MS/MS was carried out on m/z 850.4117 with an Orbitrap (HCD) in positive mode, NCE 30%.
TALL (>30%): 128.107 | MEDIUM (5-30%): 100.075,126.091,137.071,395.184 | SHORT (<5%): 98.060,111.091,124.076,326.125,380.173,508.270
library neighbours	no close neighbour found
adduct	[M+H]+
formula	C42H51N13O7
fragments	137.071 C7H9N2O+, 128.107 C7H14NO+, 126.091 C7H12NO+, 111.091 C6H11N2+, 100.075 C5H10NO+
diagnostic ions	100.075 = methylene-morpholinium
smiles	CCn1nc(C)cc1C(=O)Nc1nc2cc(C(N)=O)cc(OC)c2n1CC=CCn1c(NC(=O)c2cc(C)nn2CC)nc2cc(C(N)=O)cc(OCCCN3CCOCC3)c21
name	diABZI STING agonist-1
